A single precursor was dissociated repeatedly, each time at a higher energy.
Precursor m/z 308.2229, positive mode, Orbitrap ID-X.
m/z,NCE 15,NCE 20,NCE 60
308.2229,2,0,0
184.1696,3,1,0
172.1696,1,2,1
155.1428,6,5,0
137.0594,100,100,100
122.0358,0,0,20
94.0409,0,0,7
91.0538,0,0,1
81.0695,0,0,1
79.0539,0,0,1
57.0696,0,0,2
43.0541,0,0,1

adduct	[M+H]+
fragments	137.0594 C8H9O2+; 122.0358 C7H6O2+
formula	C18H29NO3
class	Phenols
name	n-vanillyldecanamide
smiles	CCCCCCCCCC(=O)NCc1ccc(O)c(OC)c1
reported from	Capsicum annuum
